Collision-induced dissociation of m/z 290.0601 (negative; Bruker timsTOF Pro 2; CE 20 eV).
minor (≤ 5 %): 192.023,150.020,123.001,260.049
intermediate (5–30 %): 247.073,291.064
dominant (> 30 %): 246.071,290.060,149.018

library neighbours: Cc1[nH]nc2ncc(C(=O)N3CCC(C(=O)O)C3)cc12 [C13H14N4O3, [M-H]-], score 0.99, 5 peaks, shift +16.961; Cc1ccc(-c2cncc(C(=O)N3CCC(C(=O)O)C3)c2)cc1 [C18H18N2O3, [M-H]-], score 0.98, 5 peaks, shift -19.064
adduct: [M-H]-
neutral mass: 291.0678
candidate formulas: C13H13N3O3S (-1.3 ppm), C10H11F6NO2 (-6.9 ppm), C9H9N9OS (+7.9 ppm), C8H11ClFN7O2 (+9.3 ppm); 48 CHNOPSFCl formulas within 10 ppm
formula: C13H13N3O3S
smiles: c1(C(=O)N2CCC(C(=O)O)C2)cnc2snc(C)c2c1
